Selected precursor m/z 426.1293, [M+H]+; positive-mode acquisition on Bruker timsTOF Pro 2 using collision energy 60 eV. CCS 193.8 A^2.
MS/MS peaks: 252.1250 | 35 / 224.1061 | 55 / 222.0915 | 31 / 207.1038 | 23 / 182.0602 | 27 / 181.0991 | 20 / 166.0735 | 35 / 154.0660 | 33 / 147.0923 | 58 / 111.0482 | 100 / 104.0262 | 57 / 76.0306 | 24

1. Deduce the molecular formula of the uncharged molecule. C22H20FN3O3S
2. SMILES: O=C(c1cccc(S(=O)(=O)Nc2ccccc2F)c1)N1CCCC1c1cccnc1
3. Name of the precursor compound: N-(2-fluorophenyl)-3-[2-(pyridin-3-yl)pyrrolidine-1-carbonyl]benzene-1-sulfonamide
